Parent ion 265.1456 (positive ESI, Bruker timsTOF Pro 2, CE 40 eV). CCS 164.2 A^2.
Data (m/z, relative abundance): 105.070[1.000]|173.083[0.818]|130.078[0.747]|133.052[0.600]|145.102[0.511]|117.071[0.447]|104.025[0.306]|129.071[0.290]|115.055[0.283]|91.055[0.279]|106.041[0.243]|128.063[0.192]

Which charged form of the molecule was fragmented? [M+H]+
Precursor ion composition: C16H17N4+
What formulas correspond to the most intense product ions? 173.083 C9H9N4+, 130.078 C10H10+, 105.070 C8H9+
Interpret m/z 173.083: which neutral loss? C7H8
Assigned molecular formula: C16H16N4
Groups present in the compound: aniline nitrogen, nitrile, benzene ring, pyrrolidine
What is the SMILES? Cc1ccccc1C1CCCN1c1cnc(C#N)cn1
Which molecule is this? 5-[2-(2-methylphenyl)pyrrolidin-1-yl]pyrazine-2-carbonitrile
